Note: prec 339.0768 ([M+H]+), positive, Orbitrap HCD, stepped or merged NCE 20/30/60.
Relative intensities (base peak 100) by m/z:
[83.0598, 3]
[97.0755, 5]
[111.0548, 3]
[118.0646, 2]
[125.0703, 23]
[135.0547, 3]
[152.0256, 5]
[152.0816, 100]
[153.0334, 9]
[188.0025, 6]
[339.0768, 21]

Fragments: 188.0025 C8H8Cl2N+, 152.0816 C7H10N3O+, 152.0256 C8H7ClN+, 135.0547 C7H7N2O+, 111.0548 C5H7N2O+, 83.0598 C4H7N2+
Formula: C15H16Cl2N4O
Rdbe: 9
Name: 3-[4-(2,3-dichlorophenyl)piperazin-1-yl]-1-methyl-1,2-dihydropyrazin-2-one
Smiles: Cn1ccnc(N2CCN(c3cccc(Cl)c3Cl)CC2)c1=O
